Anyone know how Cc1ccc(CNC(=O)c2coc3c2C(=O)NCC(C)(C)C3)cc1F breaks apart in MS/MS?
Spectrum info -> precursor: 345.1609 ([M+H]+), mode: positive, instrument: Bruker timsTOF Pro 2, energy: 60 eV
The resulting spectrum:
77.0390 (277, C6H5+), 79.0547 (75), 91.0546 (55, C7H7+), 97.0454 (66, C6H6F+), 103.0547 (355, C8H7+), 105.0706 (284), 115.0551 (70), 119.0494 (25, C8H7O+), 121.0454 (26, C8H6F+), 121.0649 (28, C8H9O+), 123.0609 (999, C8H8F+), 133.0653 (193, C9H9O+), 146.0246 (137), 147.0443 (47, C9H7O2+), 150.0194 (115, C7H4NO3+), 150.0921 (24), 161.0604 (233), 164.0348 (127, C8H6NO3+), 189.0556 (371, C11H9O3+), 206.0822 (144, C11H12NO3+)
